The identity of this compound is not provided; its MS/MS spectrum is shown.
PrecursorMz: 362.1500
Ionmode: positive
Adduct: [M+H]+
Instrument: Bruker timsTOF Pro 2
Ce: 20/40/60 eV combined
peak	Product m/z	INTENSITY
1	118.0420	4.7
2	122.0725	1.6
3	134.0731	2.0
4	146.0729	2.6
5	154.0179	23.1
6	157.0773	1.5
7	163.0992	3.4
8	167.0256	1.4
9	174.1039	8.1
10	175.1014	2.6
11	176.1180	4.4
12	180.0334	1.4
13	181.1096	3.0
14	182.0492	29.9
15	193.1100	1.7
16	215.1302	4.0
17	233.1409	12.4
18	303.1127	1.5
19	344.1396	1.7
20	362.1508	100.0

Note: [M+H]+ assumed; M = 362.1500 - 1.0073 = 361.1427 Da.
Of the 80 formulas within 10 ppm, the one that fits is C16H20ClN7O (+2.6 ppm, RDBE 10).
Identify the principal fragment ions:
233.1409 C12H17N4O+, loss of C4H4ClN3
182.0492 C8H9ClN3+, loss of C8H12N4O
176.1180 C10H14N3+, loss of C6H7ClN4O
154.0179 C6H5ClN3+, loss of C10H16N4O
Assign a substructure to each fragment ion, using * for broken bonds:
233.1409 *C1CCN(c2nc(C(=O)NC)nc(C)c2C)C1
182.0492 *CCC(C*)Nc1ncncc1Cl
176.1180 *c1nc(C)c(C)c(N2CCC(*)C2)n1
It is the C16H20ClN7O compound drawn as Cc1c(C)nc(C(=O)NC)nc1N1CCC(Nc2ncncc2Cl)C1.
